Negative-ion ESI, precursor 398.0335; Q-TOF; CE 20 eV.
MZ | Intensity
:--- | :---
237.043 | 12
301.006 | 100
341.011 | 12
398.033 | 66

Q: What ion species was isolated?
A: [M-H]-
Q: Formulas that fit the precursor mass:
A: C14H14ClN5O5S (+0.9 ppm), C9H7F5N9O2P (+6.8 ppm), C18H14ClN5S2 (+7.2 ppm), C10H24Cl2N3O3PS2 (+8.5 ppm); 207 CHNOPSFCl formulas within 10 ppm
Q: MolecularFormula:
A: C14H14ClN5O5S
Q: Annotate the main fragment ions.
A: 301.006 C11H10ClN2O4S-, 237.043 C11H10ClN2O2-
Q: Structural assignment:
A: CCOC(=O)c1c(Cl)c2ncc(S(=O)(=O)Nc3noc(C)n3)cc2n1C
